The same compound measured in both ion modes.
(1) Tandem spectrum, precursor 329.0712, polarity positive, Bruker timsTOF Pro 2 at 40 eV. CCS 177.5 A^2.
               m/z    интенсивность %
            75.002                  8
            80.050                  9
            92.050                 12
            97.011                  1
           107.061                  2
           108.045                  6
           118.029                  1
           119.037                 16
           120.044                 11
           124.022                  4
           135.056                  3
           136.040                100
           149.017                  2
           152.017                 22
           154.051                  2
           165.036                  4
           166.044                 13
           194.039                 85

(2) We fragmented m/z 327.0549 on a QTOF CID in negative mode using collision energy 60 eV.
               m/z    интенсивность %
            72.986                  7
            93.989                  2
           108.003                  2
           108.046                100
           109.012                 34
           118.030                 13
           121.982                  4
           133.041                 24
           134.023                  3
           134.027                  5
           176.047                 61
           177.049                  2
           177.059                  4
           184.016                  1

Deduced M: 328.0639 from 329.0712 as [M+H]+, 328.0622 from 327.0549 as [M-H]-.
FORMULA: C15H12N4O3S
FRAGMENTS: from the [M-H]- precursor, 134.023 C7H4NO2-, 133.041 C7H5N2O-, 121.982 C4N3S-, 118.030 C7H4NO-, 108.046 C6H6NO-
SMILES: Cc1cc(=O)c(C(=O)Nc2nnc(C=Cc3ccco3)s2)c[nH]1
